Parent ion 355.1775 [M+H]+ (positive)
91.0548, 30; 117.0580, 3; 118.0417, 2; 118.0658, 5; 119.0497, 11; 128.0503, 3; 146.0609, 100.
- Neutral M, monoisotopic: 354.1692
- Candidate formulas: C12H22N10OS (+1.0 ppm), C11H24ClFN8O2 (+2.1 ppm), C19H22N4O3 (+2.9 ppm), C13H24F2N4O5 (-3.5 ppm), C18H26O7 (+6.7 ppm); 52 CHNOPSFCl formulas within 10 ppm
- Predicted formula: C19H22N4O3
- Structure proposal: Cn1cc(OC2CCCC2NC(=O)CN2Cc3ccccc3C2=O)cn1
- Instrument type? Bruker timsTOF Pro 2
- Energy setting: 60 eV
